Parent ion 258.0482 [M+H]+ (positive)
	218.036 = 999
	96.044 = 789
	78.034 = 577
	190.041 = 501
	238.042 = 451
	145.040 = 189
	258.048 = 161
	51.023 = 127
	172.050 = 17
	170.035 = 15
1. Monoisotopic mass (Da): 257.0412
2. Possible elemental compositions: C8H3N9O2 (-0.2 ppm), C10H6F3N3O2 (-1.1 ppm), C8H17ClNO2PS (+1.2 ppm); 14 CHNOPSFCl formulas within 5 ppm
3. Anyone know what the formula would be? C10H6F3N3O2
4. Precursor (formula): C10H7F3N3O2+
5. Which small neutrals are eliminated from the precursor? FH (hydrogen fluoride) to 238.042
6. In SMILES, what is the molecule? O=C(O)c1cnn(-c2ccccn2)c1C(F)(F)F
7. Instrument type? Orbitrap ID-X, MSn scans merged into one pseudo-MS2
8. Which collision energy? NCE 20/30/40/60 merged
